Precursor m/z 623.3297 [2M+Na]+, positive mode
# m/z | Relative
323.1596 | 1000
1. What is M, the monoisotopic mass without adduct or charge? 300.1699
2. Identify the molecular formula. C15H20N6O
3. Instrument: Bruker timsTOF Pro 2
4. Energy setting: 20/40/60 eV combined
5. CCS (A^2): 265.4
